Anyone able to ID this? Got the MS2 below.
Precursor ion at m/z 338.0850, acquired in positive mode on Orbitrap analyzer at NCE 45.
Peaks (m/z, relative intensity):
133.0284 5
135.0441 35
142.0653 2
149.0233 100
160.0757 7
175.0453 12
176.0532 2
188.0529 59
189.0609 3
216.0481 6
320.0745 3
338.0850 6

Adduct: [M+H]+
Formula: C19H15NO3S
Smiles: c1(C)cc(SCC(=O)c2ccc3c(c2)OCO3)nc2ccccc12
